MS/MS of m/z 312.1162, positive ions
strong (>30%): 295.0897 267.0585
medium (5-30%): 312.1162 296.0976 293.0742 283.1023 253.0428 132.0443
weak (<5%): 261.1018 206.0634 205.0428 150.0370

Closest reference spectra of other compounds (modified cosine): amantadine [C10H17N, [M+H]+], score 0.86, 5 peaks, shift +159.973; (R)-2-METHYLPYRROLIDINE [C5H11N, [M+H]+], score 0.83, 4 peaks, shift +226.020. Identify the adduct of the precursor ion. [M+H]+. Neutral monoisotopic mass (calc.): 311.1092. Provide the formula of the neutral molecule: C17H17N3OS. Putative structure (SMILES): Nn1c(Cc2ccccc2)nc2sc3c(c2c1=O)CCCC3. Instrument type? Orbitrap ID-X. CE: 45% (normalized).
